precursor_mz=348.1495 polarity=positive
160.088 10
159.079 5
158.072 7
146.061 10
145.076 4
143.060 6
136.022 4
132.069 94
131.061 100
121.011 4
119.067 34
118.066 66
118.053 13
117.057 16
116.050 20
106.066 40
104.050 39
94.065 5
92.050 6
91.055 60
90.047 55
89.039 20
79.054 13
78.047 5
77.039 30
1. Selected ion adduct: [M+H]+
2. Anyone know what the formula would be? C16H21N5O2S
3. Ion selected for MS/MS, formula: C16H22N5O2S+
4. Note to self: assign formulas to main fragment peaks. 118.066 C8H8N+; 91.055 C7H7+; 90.047 C7H6+
5. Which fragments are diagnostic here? 91.055 = benzyl/tropylium, 77.039 = phenyl
6. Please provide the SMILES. O=C(Cn1cnnn1)Nc1cccc(CS(=O)C2CCCCC2)c1
7. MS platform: Bruker timsTOF Pro 2
8. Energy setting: 60 eV
9. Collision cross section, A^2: 176.5
